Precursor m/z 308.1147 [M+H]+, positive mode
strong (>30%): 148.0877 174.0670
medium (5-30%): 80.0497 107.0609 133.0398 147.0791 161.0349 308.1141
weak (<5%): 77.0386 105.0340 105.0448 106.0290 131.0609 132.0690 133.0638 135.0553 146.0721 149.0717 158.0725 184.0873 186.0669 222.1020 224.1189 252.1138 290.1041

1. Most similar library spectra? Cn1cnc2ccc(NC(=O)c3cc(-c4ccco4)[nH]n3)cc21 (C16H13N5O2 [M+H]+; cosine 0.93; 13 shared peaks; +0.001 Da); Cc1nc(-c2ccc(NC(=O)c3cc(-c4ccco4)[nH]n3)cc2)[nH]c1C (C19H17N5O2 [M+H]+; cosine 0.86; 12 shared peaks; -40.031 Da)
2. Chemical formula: C16H13N5O2
3. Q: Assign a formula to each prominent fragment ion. 174.0670 C9H8N3O+; 161.0349 C8H5N2O2+; 148.0877 C8H10N3+; 133.0398 C7H5N2O+; 107.0609 C6H7N2+
4. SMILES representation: c1coc(-c2cc(C(=O)Nc3ccc4c(c3)ncn4C)n[nH]2)c1
5. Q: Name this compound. 5-(furan-2-yl)-N-(1-methyl-1H-1,3-benzodiazol-5-yl)-1H-pyrazole-3-carboxamide
6. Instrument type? Bruker timsTOF Pro 2
7. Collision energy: 40 eV
8. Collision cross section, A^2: 177.1
